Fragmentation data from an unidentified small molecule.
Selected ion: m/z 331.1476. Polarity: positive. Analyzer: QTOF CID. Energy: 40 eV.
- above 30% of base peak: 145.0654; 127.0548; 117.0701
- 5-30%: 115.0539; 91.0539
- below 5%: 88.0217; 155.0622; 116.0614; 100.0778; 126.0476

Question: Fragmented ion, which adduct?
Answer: [M+H]+
Question: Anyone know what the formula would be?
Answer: C18H22N2O2S
Question: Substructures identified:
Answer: amide; thioether; benzene ring
Question: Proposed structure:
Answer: O=C(NCC1CC1)C1CSCN1C(=O)C1CC1c1ccccc1
